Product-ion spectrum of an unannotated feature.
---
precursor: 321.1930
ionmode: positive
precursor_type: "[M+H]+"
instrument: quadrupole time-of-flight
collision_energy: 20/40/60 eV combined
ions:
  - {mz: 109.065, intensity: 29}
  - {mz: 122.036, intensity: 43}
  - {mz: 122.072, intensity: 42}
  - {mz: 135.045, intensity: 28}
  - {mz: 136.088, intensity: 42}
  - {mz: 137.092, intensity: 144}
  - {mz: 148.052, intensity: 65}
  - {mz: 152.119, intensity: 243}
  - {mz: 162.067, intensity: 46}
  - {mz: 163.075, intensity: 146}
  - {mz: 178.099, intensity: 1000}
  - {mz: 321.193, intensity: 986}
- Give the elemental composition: C16H24N4O3
- Structure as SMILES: CC(C)(C)c1ncc(NC(=O)NC2CCC(C(=O)O)CC2)cn1
